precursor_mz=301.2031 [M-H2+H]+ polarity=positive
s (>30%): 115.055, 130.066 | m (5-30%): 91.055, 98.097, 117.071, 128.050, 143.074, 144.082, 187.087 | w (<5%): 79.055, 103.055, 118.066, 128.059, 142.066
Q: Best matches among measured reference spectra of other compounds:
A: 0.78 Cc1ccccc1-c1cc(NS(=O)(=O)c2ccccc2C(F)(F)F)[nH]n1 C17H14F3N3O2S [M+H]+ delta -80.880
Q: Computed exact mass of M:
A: 302.2107
Q: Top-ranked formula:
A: C17H26N4O
Q: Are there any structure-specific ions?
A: 91.055 = benzyl/tropylium
Q: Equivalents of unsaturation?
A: 7
Q: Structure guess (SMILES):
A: C1CC(CN)CCN1C(=O)NCC1Cc2ccccc2CN1
Q: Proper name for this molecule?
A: 4-(aminomethyl)-N-[(1,2,3,4-tetrahydroisoquinolin-3-yl)methyl]piperidine-1-carboxamide
Q: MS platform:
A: Bruker timsTOF Pro 2
Q: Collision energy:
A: 60 eV
Q: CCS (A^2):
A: 176.7
